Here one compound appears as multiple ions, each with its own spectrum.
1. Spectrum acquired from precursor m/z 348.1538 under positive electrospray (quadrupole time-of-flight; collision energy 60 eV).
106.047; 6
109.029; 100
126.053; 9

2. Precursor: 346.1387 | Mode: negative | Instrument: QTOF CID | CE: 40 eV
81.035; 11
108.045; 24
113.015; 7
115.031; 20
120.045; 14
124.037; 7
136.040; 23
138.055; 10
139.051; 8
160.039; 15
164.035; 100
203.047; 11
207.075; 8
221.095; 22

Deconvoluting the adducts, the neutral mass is 347.1465 from 348.1538 as [M+H]+; 347.1460 from 346.1387 as [M-H]-.
{"formula": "C15H20F3N3O3", "fragments": "from the [M-H]- precursor, 164.035 C8H6NO3-, 136.040 C7H6NO2-, 120.045 C7H6NO-, 108.045 C6H6NO-, 81.035 C5H5O-", "smiles": "Cc1occc1C(=O)NCC(=O)N1CCN(CC(F)(F)F)C(C)C1"}
